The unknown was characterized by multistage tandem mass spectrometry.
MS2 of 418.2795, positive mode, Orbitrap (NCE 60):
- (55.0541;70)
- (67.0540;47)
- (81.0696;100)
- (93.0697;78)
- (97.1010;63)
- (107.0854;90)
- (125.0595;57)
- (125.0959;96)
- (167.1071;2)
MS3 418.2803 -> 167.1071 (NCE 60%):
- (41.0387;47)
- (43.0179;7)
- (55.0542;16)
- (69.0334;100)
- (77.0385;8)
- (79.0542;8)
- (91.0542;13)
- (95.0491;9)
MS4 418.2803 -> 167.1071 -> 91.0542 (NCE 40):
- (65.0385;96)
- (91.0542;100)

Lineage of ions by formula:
C21H40NO7+ -(C11H25NO5)-> C10H15O2+ -(C3H8O2)-> C7H7+
ADDUCT	[M+NH4]+
FORMULA	C21H36O7
SMILES	CCC(O)CC1CCC(C(C)C(=O)OC(C)CC2CCC(C(C)C(=O)O)O2)O1
NAME	Bonactin
